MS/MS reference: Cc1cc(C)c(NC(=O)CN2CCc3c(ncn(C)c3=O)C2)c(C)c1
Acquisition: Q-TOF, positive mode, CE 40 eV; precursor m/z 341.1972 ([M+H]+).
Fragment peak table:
92.050 8
120.045 2 C7H6NO+
121.077 3 C7H9N2+
137.072 5 C7H9N2O+
149.071 18 C8H9N2O+
151.087 3 C8H11N2O+
176.082 2 C9H10N3O+
178.098 100 C9H12N3O+
CCS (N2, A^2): 187.0
